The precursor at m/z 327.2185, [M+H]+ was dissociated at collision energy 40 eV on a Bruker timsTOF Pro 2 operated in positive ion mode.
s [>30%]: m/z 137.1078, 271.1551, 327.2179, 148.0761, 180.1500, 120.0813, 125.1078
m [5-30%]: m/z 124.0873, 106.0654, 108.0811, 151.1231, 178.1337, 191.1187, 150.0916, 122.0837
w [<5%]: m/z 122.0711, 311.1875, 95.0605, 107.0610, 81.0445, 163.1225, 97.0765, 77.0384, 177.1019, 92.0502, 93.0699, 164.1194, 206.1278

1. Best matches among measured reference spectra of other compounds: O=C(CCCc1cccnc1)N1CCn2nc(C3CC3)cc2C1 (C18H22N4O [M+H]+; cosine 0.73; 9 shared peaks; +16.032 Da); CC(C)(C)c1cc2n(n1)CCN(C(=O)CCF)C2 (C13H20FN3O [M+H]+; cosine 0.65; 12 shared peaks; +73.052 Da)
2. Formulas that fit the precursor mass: C19H26N4O (+1.7 ppm), C9H24F2N10O (+2.9 ppm), C19H31FOS (+10.0 ppm); 21 CHNOPSFCl formulas within 10 ppm
3. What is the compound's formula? C19H26N4O
4. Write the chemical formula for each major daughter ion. 271.1551 C15H19N4O+, 180.1500 C10H18N3+, 148.0761 C9H10NO+, 137.1078 C8H13N2+, 120.0813 C8H10N+
5. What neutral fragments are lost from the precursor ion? C4H8 (butene) to 271.1551
6. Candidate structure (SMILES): Cc1cncc(CCC(=O)N2CCn3nc(C(C)(C)C)cc3C2)c1
